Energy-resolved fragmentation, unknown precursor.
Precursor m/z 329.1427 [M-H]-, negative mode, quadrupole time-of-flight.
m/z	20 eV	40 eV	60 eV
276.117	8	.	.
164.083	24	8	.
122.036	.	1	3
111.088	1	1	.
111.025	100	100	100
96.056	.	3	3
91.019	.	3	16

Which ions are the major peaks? 164.083 C8H10N3O-; 111.025 C6H4FO-; 91.019 C6H3O-. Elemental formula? C17H19FN4O2. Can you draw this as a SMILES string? Cc1cc(NC(=O)CCCOc2ccccc2F)n(CCC#N)n1.
